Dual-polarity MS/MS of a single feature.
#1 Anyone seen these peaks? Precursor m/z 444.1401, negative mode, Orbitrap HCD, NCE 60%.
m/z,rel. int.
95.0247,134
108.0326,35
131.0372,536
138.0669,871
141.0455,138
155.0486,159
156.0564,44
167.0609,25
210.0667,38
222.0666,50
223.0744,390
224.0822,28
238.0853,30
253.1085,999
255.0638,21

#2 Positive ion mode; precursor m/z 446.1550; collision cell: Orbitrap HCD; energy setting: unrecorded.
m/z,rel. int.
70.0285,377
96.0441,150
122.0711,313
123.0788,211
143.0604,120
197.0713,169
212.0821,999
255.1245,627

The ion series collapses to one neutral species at 445.1474 from 444.1401 as [M-H]-, 445.1477 from 446.1550 as [M+H]+.
Formula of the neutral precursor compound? C20H18F3N7O2
What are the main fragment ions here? from the [M+H]+ precursor, 255.1245 C14H15N4O+; 212.0821 C12H10N3O+; 143.0604 C9H7N2+; 122.0711 C6H8N3+
Tentative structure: CNCc1cc(Oc2ccc3c(ccn3C(=O)Nc3cc(C(F)(F)F)n(C)n3)c2)ncn1
Compound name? Acrizanib
